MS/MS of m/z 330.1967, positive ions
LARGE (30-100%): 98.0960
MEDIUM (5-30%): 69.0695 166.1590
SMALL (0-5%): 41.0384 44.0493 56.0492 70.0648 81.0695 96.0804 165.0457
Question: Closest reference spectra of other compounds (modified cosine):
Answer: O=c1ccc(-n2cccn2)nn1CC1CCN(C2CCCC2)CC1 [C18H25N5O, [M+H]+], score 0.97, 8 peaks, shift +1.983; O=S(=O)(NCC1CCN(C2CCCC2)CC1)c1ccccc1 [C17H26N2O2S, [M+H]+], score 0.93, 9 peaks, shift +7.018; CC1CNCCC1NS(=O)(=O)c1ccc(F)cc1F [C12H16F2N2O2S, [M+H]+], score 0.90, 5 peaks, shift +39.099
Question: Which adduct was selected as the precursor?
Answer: [M+H]+
Question: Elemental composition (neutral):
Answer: C19H24FN3O
Question: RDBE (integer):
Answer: 9
Question: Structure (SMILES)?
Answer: c12cc(F)ccc1c(=O)n(CC1CCN(C3CCCC3)CC1)cn2
Question: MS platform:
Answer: Orbitrap ID-X
Question: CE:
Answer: NCE 60
